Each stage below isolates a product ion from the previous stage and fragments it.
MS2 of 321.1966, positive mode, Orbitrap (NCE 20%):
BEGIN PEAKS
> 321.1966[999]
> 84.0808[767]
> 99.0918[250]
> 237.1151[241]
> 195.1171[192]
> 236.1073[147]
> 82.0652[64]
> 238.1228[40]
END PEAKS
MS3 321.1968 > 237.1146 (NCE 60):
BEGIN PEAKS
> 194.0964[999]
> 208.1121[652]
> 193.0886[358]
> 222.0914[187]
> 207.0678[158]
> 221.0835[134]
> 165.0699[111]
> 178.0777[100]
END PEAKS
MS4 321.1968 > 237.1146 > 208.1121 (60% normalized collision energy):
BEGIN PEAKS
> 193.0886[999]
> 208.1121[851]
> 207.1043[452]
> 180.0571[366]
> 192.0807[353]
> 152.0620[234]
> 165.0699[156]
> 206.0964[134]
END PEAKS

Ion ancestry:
C21H25N2O+ -(C5H10N)-> C16H15NO+ -(CHO)-> C15H14N+
- Which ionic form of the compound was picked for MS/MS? [M+H-H2O]+
- Give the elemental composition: C21H26N2O2
- What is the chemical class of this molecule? Benzenoids > Benzene and substituted derivatives > Diphenylmethanes
- Molecular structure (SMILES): Cc1cccc(C(O)(C(=O)NN2CCCCC2)c2cccc(C)c2)c1
- What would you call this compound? 2-hydroxy-2,2-bis(3-methylphenyl)-N-(1-piperidinyl)acetamide
